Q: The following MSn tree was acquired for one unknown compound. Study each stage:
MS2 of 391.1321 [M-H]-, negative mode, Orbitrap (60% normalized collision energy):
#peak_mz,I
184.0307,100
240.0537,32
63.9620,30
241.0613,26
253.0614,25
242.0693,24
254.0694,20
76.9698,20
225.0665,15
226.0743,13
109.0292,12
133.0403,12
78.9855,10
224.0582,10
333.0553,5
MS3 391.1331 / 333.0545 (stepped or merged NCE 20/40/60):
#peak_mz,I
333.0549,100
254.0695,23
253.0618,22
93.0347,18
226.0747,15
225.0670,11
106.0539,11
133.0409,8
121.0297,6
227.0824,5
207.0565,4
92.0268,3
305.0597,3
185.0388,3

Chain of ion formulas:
C19H23N2O5S-, minus C4H10 gives C15H13N2O5S-
Formula	C19H24N2O5S
Smiles	CCCOc1ccc(C(=O)Nc2cccc(NS(C)(=O)=O)c2)cc1OCC
